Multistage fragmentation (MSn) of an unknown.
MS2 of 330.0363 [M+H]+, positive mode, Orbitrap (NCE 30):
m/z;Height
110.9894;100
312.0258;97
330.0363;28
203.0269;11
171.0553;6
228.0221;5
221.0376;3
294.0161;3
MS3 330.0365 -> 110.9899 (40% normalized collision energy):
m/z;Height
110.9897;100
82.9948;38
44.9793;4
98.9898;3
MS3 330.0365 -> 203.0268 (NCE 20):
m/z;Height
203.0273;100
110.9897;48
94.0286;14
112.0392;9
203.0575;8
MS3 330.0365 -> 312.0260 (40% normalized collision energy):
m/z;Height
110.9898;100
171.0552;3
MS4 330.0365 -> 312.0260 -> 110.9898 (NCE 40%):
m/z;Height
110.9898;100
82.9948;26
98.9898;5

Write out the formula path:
C15H12N3O2S2+ -(C10H9N3OS)-> C5H3OS+
C15H12N3O2S2+ -(C5H5NOS)-> C10H7N2OS+
C15H12N3O2S2+ -(H2O)-> C15H10N3OS2+ -(C10H7N3S)-> C5H3OS+
What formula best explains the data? C15H11N3O2S2
Tentative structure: c1ccsc1C(=O)Nc1cccc(NC(=O)c2cccs2)n1
